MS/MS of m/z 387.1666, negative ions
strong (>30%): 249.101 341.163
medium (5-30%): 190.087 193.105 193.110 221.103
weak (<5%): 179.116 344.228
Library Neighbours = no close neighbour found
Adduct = [M+HCOO]-
Candidate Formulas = C18H22N4O3 (-2.3 ppm), C10H24ClFN8O2 (-3.2 ppm), C12H27ClN4O5 (+4.1 ppm), C15H32Cl2N2S (+6.1 ppm), C14H26N6S2 (+6.9 ppm); 49 CHNOPSFCl formulas within 10 ppm
Formula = C18H22N4O3
Rdbe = 10
Name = (3R,4S)-1-[2-(benzyloxy)acetyl]-4-(1-methyl-1H-pyrazol-4-yl)pyrrolidine-3-carboxamide
Smiles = Cn1cc(C2CN(C(=O)COCc3ccccc3)CC2C(N)=O)cn1
Instrument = Bruker timsTOF Pro 2
Collision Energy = stepped 20/40/60 eV
Ccs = 192.0
